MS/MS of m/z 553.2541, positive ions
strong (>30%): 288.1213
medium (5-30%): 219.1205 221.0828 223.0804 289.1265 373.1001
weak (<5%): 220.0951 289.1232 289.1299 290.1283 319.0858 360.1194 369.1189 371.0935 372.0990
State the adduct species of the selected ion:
[2M+Na]+
Elemental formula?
C14H19NO4
Which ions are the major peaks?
288.1213 C14H19NNaO4+; 221.0828 C12H13O4+
In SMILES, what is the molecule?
COc1cccc(CC(=O)NC(C(=O)O)C(C)C)c1
Instrument:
Bruker timsTOF Pro 2
Collision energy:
20 eV
CCS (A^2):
224.2
